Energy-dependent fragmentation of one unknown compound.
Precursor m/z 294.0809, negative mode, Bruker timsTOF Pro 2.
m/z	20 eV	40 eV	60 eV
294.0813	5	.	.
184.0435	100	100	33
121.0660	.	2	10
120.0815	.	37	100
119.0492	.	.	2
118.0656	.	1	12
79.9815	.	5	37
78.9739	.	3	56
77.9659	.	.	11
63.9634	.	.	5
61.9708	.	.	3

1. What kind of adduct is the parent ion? [M-H]-
2. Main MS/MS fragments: 184.0435 C8H10NO2S-, 79.9815 H2NO2S-, 78.9739 HNO2S-, 77.9659 NO2S-
3. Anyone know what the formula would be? C14H17NO4S
4. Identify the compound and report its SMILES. Cc1ccc(S(=O)(=O)NC2C=CC(C(=O)O)C2)cc1C
